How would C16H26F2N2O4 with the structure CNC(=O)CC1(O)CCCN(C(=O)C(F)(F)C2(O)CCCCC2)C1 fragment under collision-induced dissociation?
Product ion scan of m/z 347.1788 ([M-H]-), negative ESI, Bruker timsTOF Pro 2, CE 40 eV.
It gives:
BIG PEAKS	176.053 [C7H8F2NO2-]
MID-SIZE PEAKS	92.050 [C6H6N-] / 96.046 [C5H6NO-] / 108.046 [C6H6NO-] / 136.040 [C7H6NO2-] / 156.047 [C7H7FNO2-]
SMALL PEAKS	72.045 [C3H6NO-] / 94.010 [C2H2F2NO-] / 127.021
